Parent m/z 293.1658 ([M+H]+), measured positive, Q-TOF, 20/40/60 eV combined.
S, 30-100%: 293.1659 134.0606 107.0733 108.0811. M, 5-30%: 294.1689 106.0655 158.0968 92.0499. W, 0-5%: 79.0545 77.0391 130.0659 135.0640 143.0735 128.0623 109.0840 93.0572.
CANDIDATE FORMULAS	C19H20N2O (+3.3 ppm), C14H26FO3P (-6.3 ppm), C14H20F4N2 (+7.7 ppm), C12H17FN8 (+8.6 ppm); 15 CHNOPSFCl formulas within 10 ppm
FORMULA	C19H20N2O
PRECURSOR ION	C19H21N2O+
FRAGMENTS	158.0968 C11H12N+; 134.0606 C8H8NO+; 108.0811 C7H10N+; 107.0733 C7H9N+; 106.0655 C7H8N+
RDBE	11
GROUPS	amide, benzene ring, pyridine
SMILES	c1nc(C)ccc1CC(=O)N1Cc2ccccc2C2(CC2)C1
NAME	1-{2',3'-dihydro-1'H-spiro[cyclopropane-1,4'-isoquinolin]-2'-yl}-2-(6-methylpyridin-3-yl)ethan-1-one
